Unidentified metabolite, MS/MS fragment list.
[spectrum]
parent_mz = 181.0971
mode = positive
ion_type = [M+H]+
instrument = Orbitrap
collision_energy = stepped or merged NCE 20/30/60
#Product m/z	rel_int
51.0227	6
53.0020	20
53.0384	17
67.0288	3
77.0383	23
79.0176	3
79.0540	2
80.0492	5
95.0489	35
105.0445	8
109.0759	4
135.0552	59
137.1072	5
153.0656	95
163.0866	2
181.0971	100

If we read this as [M+H]+, the neutral should be 181.0971 - 1.0073 = 180.0898 Da.
2 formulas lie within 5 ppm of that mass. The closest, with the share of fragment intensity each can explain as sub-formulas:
C9H12N2O2 -0.3 ppm, 100%
C4H13ClN6 +4.5 ppm, 0%
Anyone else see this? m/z 105.0445 fits C6H5N2+ from C9H12N2O2 but nothing from C4H13ClN6.
Top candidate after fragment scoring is C9H12N2O2 at -0.3 ppm with RDBE 5.
Candidate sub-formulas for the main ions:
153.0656 C7H9N2O2+, loss of ethylene (C2H4)
137.1072 C8H13N2+, loss of carbon dioxide (CO2)
135.0552 C7H7N2O+, loss of C2H6O
109.0759 C6H9N2+, loss of C3H4O2
105.0445 C6H5N2+, loss of C3H8O2
80.0492 C5H6N+, loss of C4H7NO2
Rough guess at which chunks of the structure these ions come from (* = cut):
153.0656 *n1nc(C2CC2)cc1C(=O)O
137.1072 *c1cc(C2CC2)nn1CC
135.0552 *C(=O)c1cc(C2CC2)nn1*
109.0759 *c1cc(C2CC2)nn1*
What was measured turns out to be CCn1nc(C2CC2)cc1C(=O)O, i.e. C9H12N2O2.
